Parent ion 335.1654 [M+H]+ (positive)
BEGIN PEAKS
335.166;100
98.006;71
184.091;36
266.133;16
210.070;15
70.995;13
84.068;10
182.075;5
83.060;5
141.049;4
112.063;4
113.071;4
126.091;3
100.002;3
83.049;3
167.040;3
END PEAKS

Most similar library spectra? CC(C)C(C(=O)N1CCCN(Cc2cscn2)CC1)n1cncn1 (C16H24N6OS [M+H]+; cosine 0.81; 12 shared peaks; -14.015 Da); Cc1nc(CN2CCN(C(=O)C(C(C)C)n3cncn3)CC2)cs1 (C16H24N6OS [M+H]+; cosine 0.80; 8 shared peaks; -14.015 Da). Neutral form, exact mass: 334.1576. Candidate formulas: C15H22N6OS (+1.6 ppm), C10H22F4N6S (+5.5 ppm), C14H26N2O5S (+5.6 ppm); 43 CHNOPSFCl formulas within 10 ppm. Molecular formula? C15H22N6OS. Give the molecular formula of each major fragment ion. 266.133 C13H20N3OS+; 184.091 C8H14N3S+; 98.006 C4H4NS+. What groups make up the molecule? amide, tertiary amine, piperazine, thiazole. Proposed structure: n1cncn1C(C(=O)N1CCN(Cc2cscn2)CC1)C(C)C. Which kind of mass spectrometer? Bruker timsTOF Pro 2. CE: 20/40/60 eV combined. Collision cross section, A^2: 178.8.
